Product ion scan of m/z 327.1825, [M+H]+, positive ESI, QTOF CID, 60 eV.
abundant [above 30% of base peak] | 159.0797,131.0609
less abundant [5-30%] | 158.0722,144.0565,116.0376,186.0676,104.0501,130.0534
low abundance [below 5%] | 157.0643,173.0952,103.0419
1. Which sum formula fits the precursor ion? C18H23N4O2+
2. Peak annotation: 186.0676 C10H8N3O+, 158.0722 C9H8N3+, 144.0565 C8H6N3+, 131.0609 C8H7N2+, 104.0501 C7H6N+
3. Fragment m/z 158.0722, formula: C9H8N3+
4. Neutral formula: C18H22N4O2
5. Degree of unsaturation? 10
6. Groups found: amide; aniline nitrogen; benzene ring; pyrrolidine; pyrimidine
7. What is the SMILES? CNc1ncnc2cc(C(=O)N3CCCC3C3CCCO3)ccc12
8. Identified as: N-methyl-7-[2-(oxolan-2-yl)pyrrolidine-1-carbonyl]quinazolin-4-amine
